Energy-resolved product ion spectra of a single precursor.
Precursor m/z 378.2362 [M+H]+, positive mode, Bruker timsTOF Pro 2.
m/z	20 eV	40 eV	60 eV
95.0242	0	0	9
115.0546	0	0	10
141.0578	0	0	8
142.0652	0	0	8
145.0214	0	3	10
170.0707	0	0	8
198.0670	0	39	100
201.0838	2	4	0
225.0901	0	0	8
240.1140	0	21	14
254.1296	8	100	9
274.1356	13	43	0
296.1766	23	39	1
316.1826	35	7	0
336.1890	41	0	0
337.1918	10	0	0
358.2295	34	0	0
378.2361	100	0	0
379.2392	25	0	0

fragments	358.2295 C21H29FN3O+, 336.1890 C18H24F2N3O+, 316.1826 C18H23FN3O+, 296.1766 C18H22N3O+, 274.1356 C15H17FN3O+
formula	C21H29F2N3O
smiles	CC(C)Cn1cc(C(F)F)c(C(=O)Nc2c(C(C)C)cccc2C(C)C)n1
